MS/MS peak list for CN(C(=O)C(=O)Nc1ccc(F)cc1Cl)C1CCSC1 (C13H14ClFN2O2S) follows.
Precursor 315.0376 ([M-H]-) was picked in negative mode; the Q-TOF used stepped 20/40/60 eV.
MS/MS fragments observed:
SMALL PEAKS [up to 5%]: m/z 113.9971
MID-SIZE PEAKS [5 to 30%]: m/z 116.0539	144.0009	149.9747	269.0509
BIG PEAKS [over 30%]: m/z 169.9809	281.0504	315.0381
